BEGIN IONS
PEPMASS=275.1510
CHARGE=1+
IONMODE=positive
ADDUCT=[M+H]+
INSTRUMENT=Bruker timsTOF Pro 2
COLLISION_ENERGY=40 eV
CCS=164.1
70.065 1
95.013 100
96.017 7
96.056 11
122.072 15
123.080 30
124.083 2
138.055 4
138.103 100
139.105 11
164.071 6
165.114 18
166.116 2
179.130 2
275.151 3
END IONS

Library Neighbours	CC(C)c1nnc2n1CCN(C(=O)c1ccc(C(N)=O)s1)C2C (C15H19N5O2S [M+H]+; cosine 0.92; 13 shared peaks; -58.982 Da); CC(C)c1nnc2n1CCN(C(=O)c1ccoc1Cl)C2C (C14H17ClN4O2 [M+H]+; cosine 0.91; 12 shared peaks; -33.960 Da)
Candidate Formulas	C14H18N4O2 (+2.7 ppm), C12H23N2O3P (-3.3 ppm), C13H23ClN2O2 (-3.9 ppm), C11H22N4O2S (-9.6 ppm); 13 CHNOPSFCl formulas within 10 ppm
Formula	C14H18N4O2
Fragments	165.114 C8H13N4+; 164.071 C9H10NO2+; 138.103 C7H12N3+; 138.055 C7H8NO2+; 122.072 C6H8N3+; 96.056 C4H6N3+; 95.013 C5H3O2+
Groups	amide, furan
Smiles	CC(C)c1nnc2n1CCN(C(=O)c1ccoc1)C2C
